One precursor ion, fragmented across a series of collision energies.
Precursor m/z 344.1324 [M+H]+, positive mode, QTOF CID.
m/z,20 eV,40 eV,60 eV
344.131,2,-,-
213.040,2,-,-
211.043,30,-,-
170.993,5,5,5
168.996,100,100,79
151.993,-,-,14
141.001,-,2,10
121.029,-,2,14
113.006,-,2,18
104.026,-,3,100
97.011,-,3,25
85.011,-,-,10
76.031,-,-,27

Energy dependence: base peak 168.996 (C7H5O3S+) at low CE -> 104.026 (C7H4O+) at high CE.
1. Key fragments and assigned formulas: 211.043 C10H11O3S+; 168.996 C7H5O3S+; 151.993 C7H4O2S+; 113.006 C5H5OS+; 104.026 C7H4O+; 97.011 C5H5S+; 76.031 C6H4+
2. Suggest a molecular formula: C19H21NO3S
3. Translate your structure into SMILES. CC1CN(C(=O)c2ccccc2S(=O)(=O)C(C)C)c2ccccc21
4. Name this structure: 3-methyl-1-[2-(propane-2-sulfonyl)benzoyl]-2,3-dihydro-1H-indole
